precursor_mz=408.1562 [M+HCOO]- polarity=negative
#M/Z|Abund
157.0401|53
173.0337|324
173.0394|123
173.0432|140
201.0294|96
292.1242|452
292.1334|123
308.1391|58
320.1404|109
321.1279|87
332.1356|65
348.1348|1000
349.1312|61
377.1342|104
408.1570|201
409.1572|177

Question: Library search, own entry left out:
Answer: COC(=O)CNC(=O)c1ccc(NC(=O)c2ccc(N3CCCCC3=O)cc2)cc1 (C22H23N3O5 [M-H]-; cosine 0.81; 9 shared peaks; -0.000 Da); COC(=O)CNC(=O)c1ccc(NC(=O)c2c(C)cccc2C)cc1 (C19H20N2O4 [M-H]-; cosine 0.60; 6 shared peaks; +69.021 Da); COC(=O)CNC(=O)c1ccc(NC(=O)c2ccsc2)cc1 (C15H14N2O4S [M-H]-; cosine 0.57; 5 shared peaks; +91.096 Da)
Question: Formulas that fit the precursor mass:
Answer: C21H21N3O3 (-0.8 ppm), C15H27Cl2N5O (-3.5 ppm), C9H24F2N7O4P (-4.3 ppm); 66 CHNOPSFCl formulas within 10 ppm
Question: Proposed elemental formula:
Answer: C21H21N3O3
Question: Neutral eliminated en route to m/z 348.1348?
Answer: C2H4O2
Question: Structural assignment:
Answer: C1(=O)CCCN1c1ccccc1NC(=O)Cc1c[nH]c2ccc(OC)cc12
Question: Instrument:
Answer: Bruker timsTOF Pro 2
Question: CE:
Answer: 40 eV
Question: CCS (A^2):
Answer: 219.9
